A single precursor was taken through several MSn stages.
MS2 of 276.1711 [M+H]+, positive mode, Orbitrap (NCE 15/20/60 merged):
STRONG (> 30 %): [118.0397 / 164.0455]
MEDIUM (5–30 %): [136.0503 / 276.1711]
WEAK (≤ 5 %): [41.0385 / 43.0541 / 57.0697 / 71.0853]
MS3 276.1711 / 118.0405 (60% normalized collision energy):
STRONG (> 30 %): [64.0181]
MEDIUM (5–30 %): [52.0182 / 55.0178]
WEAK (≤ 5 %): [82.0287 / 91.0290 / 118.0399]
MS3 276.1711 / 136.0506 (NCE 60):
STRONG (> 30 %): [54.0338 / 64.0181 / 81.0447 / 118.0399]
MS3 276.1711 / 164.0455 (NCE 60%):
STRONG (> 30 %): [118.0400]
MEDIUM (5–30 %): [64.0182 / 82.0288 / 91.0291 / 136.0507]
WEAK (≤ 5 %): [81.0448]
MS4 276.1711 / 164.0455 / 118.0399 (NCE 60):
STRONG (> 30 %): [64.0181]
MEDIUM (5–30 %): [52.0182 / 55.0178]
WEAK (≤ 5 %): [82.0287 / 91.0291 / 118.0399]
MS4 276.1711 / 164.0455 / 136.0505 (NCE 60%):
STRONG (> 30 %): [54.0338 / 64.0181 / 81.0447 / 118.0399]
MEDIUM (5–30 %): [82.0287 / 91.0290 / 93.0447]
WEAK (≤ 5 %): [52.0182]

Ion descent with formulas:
C15H22N3O2+, minus C9H18O2 gives C6H4N3+
C15H22N3O2+, minus C9H16O gives C6H6N3O+
C15H22N3O2+, minus C8H16 gives C7H6N3O2+, minus CH2O2 gives C6H4N3+
C15H22N3O2+, minus C8H16 gives C7H6N3O2+, minus CO gives C6H6N3O+
- Which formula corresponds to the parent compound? C15H21N3O2
- Give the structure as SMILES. CCCCC(CC)COC(=O)c1ncnc2[nH]ccc12
